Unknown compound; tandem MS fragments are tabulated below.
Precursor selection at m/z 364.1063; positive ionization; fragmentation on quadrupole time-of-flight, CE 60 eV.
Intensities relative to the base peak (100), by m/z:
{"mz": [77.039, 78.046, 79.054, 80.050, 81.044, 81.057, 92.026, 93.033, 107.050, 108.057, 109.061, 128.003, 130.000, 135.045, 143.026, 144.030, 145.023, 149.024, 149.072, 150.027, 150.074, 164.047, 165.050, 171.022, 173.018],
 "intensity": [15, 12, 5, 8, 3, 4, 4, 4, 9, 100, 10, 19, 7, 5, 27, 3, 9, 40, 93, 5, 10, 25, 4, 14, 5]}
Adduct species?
[M+H]+
Monoisotopic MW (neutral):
363.0986
Going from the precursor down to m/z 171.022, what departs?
C9H11N3O2
Indicative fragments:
77.039 = phenyl
Top-ranked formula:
C17H18ClN3O4
Candidate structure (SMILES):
COc1ccc(C(NC(=O)c2cc(C3CC3)n(C)n2)C(=O)O)cc1Cl
